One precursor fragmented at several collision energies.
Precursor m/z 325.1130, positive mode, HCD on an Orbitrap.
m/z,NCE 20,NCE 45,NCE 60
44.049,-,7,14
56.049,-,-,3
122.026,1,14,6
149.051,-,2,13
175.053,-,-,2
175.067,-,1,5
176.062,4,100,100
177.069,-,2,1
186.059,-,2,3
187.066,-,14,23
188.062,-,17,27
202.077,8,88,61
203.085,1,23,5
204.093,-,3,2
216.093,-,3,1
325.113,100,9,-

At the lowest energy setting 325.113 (C14H18FN4O2S+) is the base peak; at the highest, 176.062 (C9H7FN3+) is.
Question: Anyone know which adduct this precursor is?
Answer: [M+H]+
Question: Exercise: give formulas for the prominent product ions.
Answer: 202.077 C11H9FN3+; 188.062 C10H7FN3+; 187.066 C11H8FN2+; 176.062 C9H7FN3+; 149.051 C8H6FN2+; 122.026 C3H8NO2S+; 44.049 C2H6N+
Question: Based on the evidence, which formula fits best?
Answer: C14H17FN4O2S
Question: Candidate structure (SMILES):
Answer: CN(CC1CN(c2ncnc3cc(F)ccc23)C1)S(C)(=O)=O
Question: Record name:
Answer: N-{[1-(7-fluoroquinazolin-4-yl)azetidin-3-yl]methyl}-N-methylmethanesulfonamide
